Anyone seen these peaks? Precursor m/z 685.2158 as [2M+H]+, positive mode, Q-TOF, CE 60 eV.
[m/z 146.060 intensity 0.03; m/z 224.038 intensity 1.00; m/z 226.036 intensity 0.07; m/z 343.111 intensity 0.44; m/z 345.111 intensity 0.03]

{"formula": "C18H18N2O3S", "fragments": "343.111 C18H19N2O3S+; 224.038 C10H10NO3S+", "smiles": "O=C(c1ccc(N2CCCS2(=O)=O)cc1)N1CCc2ccccc21"}
